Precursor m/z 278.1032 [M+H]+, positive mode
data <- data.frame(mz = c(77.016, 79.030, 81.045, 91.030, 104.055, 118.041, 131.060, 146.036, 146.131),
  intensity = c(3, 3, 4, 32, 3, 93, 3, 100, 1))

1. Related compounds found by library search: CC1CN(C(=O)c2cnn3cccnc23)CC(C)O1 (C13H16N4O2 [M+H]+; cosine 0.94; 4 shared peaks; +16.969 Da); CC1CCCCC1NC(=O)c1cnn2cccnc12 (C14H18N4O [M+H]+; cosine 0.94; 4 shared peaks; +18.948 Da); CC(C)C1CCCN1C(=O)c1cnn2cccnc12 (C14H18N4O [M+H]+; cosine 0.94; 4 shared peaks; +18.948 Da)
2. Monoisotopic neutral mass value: 277.0964
3. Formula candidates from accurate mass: C15H11N5O (-1.6 ppm), C7H13ClFN9 (-2.6 ppm), C8H16N5O4P (+7.0 ppm), C15H16FNOS (+8.2 ppm), C14H16ClN3O (-8.2 ppm); 25 CHNOPSFCl formulas within 10 ppm
4. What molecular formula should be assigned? C15H11N5O
5. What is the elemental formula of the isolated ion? C15H12N5O+
6. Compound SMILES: O=C(Nc1cccc2[nH]ccc12)c1cnn2cccnc12
7. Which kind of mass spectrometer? Bruker timsTOF Pro 2
8. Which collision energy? 60 eV
9. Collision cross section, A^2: 234.3
